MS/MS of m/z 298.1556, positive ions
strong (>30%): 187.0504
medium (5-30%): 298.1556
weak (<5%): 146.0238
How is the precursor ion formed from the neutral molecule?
[M+H]+
What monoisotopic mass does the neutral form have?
297.1477
Formula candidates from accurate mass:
C17H19N3O2 (+2.0 ppm), C15H24NO3P (-3.6 ppm), C16H24ClNO2 (-4.1 ppm), C9H23N5O4S (+4.2 ppm); 12 CHNOPSFCl formulas within 5 ppm
Based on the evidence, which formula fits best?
C17H19N3O2
Give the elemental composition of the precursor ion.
C17H20N3O2+
MS2 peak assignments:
187.0504 C10H7N2O2+
Enter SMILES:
Cc1nnc(-c2ccc(C(=O)N3CCC(C4CC4)C3)cc2)o1
MS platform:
Orbitrap ID-X
Energy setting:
NCE 30
